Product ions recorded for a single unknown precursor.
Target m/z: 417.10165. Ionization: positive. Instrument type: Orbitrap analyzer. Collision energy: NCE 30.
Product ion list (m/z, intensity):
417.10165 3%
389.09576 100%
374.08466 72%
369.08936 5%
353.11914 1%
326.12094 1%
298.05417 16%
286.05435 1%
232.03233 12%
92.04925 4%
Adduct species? [M+H]+. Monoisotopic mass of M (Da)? 416.0953. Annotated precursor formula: C22H15ClFN6+. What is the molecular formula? C22H14ClFN6. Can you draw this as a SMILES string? Fc1ccccc1-c1c(-c2nnnn2-c2ccccc2)cnn1-c1cccc(Cl)c1.
